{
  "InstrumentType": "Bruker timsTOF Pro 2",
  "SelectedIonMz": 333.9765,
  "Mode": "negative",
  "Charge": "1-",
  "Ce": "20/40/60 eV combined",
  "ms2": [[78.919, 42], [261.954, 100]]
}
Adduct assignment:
[M-H]-
Suggest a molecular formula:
C11H14BrNO4S
What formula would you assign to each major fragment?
261.954 C8H9BrNO2S-, 78.919 Br-
Are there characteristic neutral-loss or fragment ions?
78.919 = bromide
Substructures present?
carboxylic acid, sulfonamide, benzene ring, aryl bromide
What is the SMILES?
c1(S(=O)(=O)N(CC)CCC(=O)O)cccc(Br)c1
Record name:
3-(N-ethyl-3-bromobenzenesulfonamido)propanoic acid
